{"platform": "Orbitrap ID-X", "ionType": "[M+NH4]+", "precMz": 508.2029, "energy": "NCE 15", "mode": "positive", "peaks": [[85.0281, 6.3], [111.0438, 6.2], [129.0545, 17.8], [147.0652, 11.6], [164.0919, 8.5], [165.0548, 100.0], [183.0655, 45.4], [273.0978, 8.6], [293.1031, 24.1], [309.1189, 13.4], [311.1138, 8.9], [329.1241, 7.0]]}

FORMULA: C21H30O13
RDBE: 7
NP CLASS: Terpenoids; Monoterpenoids
GROUPS: ketone; alcohol; glycoside
NAME: Teucardoside
SMILES: CC1=CC(=O)C2(OC3OC(C)C(O)C(O)C3O)C=COC(OC3OC(CO)C(O)C(O)C3O)C12
MAIN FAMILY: Lamiaceae
